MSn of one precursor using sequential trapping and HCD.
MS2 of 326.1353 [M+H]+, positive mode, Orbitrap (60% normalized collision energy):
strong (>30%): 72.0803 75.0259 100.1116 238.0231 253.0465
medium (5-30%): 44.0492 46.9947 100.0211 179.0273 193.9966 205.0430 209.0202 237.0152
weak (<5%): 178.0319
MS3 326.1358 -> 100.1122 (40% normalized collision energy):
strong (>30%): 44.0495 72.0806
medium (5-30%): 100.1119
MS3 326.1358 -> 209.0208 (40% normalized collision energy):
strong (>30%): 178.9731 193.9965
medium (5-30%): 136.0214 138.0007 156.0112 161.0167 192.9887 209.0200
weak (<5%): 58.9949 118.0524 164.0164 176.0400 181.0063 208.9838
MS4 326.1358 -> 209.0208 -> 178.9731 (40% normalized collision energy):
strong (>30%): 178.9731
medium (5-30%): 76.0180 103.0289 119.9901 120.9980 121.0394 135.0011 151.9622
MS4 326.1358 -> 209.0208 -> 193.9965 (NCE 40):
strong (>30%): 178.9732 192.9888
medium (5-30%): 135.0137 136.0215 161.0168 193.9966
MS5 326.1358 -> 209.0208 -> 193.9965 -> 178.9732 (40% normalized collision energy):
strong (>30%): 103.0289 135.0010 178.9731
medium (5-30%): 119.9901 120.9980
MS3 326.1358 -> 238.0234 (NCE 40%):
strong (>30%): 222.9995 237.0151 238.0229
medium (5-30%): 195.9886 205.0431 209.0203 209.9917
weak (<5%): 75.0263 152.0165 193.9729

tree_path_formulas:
C15H24N3OS2+ -(C9H10N2OS2)-> C6H14N+
C15H24N3OS2+ -(C6H15NO)-> C9H9N2S2+ -(C2H6)-> C7H3N2S2+
C15H24N3OS2+ -(C6H15NO)-> C9H9N2S2+ -(CH3)-> C8H6N2S2+ -(CH3)-> C7H3N2S2+
C15H24N3OS2+ -(C5H14N)-> C10H10N2OS2+
Formula: C15H23N3OS2
Smiles: CCN(CC)CCOc1nc(SC)nc2sc(C)c(C)c12
